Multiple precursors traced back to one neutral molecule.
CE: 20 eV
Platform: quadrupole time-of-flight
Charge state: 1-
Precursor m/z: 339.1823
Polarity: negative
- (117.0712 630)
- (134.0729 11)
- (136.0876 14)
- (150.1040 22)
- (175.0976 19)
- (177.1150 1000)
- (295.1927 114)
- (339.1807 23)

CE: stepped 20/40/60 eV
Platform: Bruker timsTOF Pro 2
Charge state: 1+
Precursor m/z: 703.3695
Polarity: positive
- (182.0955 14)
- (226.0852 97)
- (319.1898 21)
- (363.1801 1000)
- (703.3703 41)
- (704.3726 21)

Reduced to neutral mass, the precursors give 340.1896 from 339.1823 as [M-H]-; 340.1901 from 703.3695 as [2M+Na]+.
{"formula": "C19H24N4O2", "fragments": "from the [2M+Na]+ precursor, 363.1801 C19H24N4NaO2+", "smiles": "O=C(O)C1(c2ccccc2)CCN(Cc2nnc3n2CCCCC3)C1"}
